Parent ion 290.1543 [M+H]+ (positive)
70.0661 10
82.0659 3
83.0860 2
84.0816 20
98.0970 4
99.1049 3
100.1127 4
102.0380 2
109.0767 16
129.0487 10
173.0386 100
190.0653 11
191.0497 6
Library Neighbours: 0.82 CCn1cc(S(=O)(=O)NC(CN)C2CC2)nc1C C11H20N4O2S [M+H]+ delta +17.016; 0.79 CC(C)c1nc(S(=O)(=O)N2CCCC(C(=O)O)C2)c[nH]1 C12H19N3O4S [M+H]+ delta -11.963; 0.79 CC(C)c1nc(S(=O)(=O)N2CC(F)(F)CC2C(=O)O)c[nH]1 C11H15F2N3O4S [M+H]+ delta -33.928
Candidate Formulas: C12H23N3O3S (+3.5 ppm), C14H21F2NO3 (-6.7 ppm), C14H24ClNO3 (+8.8 ppm), C7H21F2N7OS (-9.0 ppm), C9H19N7O4 (-9.8 ppm); 19 CHNOPSFCl formulas within 10 ppm
Formula: C12H23N3O3S
Name: 3-{[2-(propan-2-yl)-1H-imidazole-4-sulfonamido]methyl}pentan-3-ol
Smiles: CCC(O)(CC)CNS(=O)(=O)c1c[nH]c(C(C)C)n1
Instrument: Bruker timsTOF Pro 2
Collision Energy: 40 eV
Ccs: 165.8
